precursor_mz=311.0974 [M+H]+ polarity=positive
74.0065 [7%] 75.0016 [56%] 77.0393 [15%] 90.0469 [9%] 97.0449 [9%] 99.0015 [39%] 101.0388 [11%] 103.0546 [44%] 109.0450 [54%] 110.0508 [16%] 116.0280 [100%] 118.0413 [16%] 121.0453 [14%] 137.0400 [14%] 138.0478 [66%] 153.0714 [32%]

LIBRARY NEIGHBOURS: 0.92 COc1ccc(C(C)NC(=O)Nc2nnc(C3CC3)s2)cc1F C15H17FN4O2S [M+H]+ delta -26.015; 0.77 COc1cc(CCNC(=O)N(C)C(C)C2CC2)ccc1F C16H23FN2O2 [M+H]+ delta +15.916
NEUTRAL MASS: 310.0900
FORMULA: C13H15FN4O2S
PRECURSOR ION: C13H16FN4O2S+
DIAGNOSTIC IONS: 109.0450 = fluorobenzyl
SMILES: COc1ccc(C(C)NC(=O)Nc2nnc(C)s2)cc1F
INSTRUMENT: Bruker timsTOF Pro 2
COLLISION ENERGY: 60 eV
CCS: 172.6
